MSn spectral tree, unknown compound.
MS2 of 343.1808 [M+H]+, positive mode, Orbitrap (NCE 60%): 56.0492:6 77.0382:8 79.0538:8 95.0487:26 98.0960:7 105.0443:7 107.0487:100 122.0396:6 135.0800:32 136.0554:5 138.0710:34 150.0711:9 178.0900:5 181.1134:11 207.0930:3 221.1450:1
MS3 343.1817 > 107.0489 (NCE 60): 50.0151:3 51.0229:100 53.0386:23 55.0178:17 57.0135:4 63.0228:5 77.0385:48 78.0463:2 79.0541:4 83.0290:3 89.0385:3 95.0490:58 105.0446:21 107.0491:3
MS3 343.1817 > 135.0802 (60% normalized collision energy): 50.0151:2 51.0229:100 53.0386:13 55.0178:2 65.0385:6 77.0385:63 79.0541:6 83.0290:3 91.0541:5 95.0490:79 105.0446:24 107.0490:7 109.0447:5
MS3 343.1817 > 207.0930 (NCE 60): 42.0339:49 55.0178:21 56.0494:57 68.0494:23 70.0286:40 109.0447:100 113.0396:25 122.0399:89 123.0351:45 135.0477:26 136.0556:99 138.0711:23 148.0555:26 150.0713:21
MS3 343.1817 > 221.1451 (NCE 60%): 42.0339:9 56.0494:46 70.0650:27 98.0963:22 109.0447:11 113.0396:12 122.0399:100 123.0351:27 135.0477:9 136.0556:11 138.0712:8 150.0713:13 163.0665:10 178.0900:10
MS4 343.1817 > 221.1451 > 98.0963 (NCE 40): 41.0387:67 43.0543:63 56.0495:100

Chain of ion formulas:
C20H24FN2O2+ -(C13H17FN2O)-> C7H7O+
C20H24FN2O2+ -(C11H13FN2O)-> C9H11O+
C20H24FN2O2+ -(C9H12O)-> C11H12FN2O+
C20H24FN2O2+ -(C7H6O2)-> C13H18FN2+ -(C7H6FN)-> C6H12N+
Formula: C20H23FN2O2
Smiles: C1CN(C(=O)C(CC)Oc2ccccc2)CCN1c1ccc(F)cc1
